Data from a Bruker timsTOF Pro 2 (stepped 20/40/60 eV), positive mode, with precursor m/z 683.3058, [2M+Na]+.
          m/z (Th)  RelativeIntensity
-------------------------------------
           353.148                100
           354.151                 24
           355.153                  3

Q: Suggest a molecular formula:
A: C18H22N2O4
Q: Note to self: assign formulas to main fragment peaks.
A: 353.148 C18H22N2NaO4+
